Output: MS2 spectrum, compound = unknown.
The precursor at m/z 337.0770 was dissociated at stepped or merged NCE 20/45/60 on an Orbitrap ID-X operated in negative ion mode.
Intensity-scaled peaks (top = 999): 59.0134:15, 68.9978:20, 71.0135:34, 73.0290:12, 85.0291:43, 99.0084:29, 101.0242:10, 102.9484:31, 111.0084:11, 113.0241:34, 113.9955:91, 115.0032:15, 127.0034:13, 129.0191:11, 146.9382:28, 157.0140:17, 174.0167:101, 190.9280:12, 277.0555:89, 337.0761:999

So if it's [M-H]-, the molecule itself is 337.0770 + 1.0073 = 338.0843 Da.
Neutral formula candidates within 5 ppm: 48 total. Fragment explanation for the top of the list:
C12H17F2N2O5P -0.1 ppm, 72%
C13H17ClF2N2O4 -0.6 ppm, 72%
C11H13F3N4O5 +1.4 ppm, 88%
C12H18O11 -1.9 ppm, 88%
C13H19FO7S +2.1 ppm, 74%
Coverage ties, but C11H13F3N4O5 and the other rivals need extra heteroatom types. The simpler C12H18O11 is right (-1.9 ppm; RDBE 4).
The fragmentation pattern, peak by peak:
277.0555 C10H13O9-, loss of C2H4O2
174.0167 C6H6O6-, loss of C6H11O5
113.9955 C4H2O4-, loss of C8H15O7
113.0241 C5H5O3-, loss of C7H12O8; hexuronic-acid or hexose ring fragment
85.0291 C4H5O2-, loss of C8H12O9
71.0135 C3H3O2-, loss of C9H14O9
Fragment-to-structure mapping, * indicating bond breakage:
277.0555 *C1OC(=O)C(OC2OC(CO)C(O)C(O)C2O)=C1O
174.0167 *OC1=C(O)C(C(O)CO)OC1=O
113.9955 *OC1=C(O)C(*)OC1=O
Biosynthetic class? Carbohydrates; Saccharides
Which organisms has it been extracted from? Lycium barbarum
Verdict: ascorbyl glucoside, formula C12H18O11, SMILES O=C1OC(C(O)CO)C(O)=C1OC1OC(CO)C(O)C(O)C1O.
